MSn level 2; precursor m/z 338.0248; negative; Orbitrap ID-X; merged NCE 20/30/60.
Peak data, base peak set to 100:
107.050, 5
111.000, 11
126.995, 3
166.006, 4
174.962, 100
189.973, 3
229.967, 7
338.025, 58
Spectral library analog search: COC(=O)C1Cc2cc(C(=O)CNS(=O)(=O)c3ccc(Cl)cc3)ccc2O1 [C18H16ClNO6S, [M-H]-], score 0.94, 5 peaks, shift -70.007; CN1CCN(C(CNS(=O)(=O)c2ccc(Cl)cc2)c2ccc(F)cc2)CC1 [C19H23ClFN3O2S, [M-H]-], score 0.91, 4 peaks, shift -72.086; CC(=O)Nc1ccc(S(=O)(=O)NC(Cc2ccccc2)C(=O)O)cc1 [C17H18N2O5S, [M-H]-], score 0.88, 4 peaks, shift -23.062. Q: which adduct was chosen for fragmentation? [M-H]-. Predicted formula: C15H14ClNO4S. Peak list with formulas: 229.967 C8H5ClNO3S-; 174.962 C6H4ClO2S-; 111.000 C6H4Cl-. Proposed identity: benzyl {[(4-chlorophenyl)sulfonyl]amino}acetate. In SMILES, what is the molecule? O=C(CNS(=O)(=O)c1ccc(Cl)cc1)OCc1ccccc1.
